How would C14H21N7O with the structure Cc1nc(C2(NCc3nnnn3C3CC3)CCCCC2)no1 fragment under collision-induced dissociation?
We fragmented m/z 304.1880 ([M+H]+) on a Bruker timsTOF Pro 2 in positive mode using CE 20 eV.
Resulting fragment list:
strong (>30%): 110.097 [C7H12N+] 123.092 [C7H11N2+] 140.094 [C5H10N5+] 165.103 [C9H13N2O+] 194.129 [C10H16N3O+] 220.156 [C11H18N5+]
medium (5-30%): 81.070 [C6H9+] 111.067 [C4H7N4+] 163.124
weak (<5%): 137.108 [C8H13N2+] 152.119 [C8H14N3+] 304.188 [C14H22N7O+]
